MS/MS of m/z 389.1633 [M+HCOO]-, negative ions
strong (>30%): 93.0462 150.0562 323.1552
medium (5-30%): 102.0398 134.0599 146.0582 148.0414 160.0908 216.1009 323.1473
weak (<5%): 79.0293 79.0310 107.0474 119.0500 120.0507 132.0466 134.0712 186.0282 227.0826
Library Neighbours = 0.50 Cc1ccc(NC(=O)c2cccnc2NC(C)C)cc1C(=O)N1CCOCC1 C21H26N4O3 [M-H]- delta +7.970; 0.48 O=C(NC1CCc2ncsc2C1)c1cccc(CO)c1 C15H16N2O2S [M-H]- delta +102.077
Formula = C18H21FN4O2
Fragments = 150.0562 C8H8NO2-, 134.0599 C8H8NO-, 93.0462 C5H5N2-
Smiles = O=C(NCC1CC(F)CN1Cc1cncnc1)c1cccc(CO)c1
Instrument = Bruker timsTOF Pro 2
Collision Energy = 40 eV
Ccs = 192.9
